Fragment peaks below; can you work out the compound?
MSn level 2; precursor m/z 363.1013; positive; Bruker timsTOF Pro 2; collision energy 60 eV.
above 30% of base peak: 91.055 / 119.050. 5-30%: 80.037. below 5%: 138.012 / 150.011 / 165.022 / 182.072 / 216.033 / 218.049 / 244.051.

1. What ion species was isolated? [M+H]+
2. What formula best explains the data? C20H15ClN4O
3. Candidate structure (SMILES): Cc1ccc(C(=O)Nc2c(-c3ccc(Cl)cc3)nc3ncccn23)cc1
